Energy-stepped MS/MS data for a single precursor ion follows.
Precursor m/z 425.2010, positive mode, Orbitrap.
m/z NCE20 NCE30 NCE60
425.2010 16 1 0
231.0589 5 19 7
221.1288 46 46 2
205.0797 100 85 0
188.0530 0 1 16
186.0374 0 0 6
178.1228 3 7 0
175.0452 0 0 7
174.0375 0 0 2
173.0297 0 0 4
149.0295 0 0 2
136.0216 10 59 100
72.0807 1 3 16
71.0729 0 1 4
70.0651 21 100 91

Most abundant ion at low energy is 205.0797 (C11H13N2S+); at high energy it is 136.0216 (C7H6NS+).
1. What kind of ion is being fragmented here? [M+H]+
2. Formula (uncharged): C23H28N4O2S
3. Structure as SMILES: CN(C)CCOc1cccc(CNC(=O)N2CCCC2c2nc3ccccc3s2)c1
